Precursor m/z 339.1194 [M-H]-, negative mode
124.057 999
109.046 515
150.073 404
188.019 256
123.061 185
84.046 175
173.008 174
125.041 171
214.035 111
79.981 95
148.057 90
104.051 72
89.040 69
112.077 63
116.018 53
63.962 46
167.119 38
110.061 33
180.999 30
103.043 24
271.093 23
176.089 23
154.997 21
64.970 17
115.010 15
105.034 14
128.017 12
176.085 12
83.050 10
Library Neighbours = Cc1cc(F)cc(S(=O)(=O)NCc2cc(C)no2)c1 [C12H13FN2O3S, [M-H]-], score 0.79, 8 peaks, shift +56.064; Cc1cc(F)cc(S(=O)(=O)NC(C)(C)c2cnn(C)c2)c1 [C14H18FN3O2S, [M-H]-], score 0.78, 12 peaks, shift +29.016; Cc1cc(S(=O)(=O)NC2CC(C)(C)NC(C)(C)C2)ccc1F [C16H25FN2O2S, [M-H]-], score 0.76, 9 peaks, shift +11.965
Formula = C16H21FN2O3S
Smiles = Cc1cc(F)cc(S(=O)(=O)NC2CCN(C(=O)C3CC3)CC2)c1
Instrument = Bruker timsTOF Pro 2
Collision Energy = 60 eV
Ccs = 184.2
